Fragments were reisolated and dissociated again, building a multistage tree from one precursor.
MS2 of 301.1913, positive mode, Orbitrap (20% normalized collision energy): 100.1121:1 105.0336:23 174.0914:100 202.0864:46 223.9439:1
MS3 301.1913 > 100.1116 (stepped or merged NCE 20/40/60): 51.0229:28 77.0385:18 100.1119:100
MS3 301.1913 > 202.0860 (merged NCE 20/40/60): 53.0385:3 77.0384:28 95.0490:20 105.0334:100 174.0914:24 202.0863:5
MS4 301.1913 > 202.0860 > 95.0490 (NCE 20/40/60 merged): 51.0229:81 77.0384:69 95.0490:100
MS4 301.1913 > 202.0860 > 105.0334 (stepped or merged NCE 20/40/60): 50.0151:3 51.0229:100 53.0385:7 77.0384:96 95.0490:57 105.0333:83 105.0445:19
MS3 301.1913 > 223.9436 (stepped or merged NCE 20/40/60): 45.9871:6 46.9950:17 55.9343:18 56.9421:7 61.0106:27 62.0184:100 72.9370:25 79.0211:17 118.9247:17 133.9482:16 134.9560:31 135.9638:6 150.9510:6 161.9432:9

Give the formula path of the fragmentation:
C18H25N2O2+ -(C12H11NO2)-> C6H14N+
C18H25N2O2+ -(C6H13N)-> C12H12NO2+ -(C6H5NO)-> C6H7O+
C18H25N2O2+ -(C6H13N)-> C12H12NO2+ -(C5H7NO)-> C7H5O+
adduct	[M+H]+
formula	C18H24N2O2
smiles	CC1CCN(C(=O)C2CCCN2C(=O)c2ccccc2)CC1
